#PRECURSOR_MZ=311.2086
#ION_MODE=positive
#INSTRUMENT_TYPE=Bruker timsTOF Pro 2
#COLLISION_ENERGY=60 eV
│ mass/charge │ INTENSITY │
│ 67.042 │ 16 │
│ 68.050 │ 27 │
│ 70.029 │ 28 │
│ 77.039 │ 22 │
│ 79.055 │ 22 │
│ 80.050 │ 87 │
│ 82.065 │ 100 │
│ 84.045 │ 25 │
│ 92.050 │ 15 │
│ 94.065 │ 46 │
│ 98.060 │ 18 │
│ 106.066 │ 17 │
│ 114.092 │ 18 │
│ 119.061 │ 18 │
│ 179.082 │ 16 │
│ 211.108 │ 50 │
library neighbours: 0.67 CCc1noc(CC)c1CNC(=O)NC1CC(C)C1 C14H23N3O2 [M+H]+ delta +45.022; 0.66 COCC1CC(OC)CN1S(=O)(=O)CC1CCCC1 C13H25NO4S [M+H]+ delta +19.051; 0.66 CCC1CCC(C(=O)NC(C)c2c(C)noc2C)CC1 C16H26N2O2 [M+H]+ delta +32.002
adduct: [M+H]+
formula: C15H26N4O3
fragments: 94.065 C6H8N+; 82.065 C5H8N+; 80.050 C5H6N+
groups: amide, methoxy, pyrrolidine
smiles: COCC1CC(OC)CN1C(=O)c1cn(CCC(C)C)nn1
